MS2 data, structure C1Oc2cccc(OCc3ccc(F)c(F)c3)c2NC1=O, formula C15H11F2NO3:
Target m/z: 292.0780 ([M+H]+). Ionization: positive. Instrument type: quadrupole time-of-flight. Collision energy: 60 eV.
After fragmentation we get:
```text
75.005   0.02;
77.021   0.04;
77.039   0.06;
81.014   0.02;
101.020   0.37;
107.030   0.21;
127.036   1.00
```
Ion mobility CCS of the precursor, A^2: 225.8
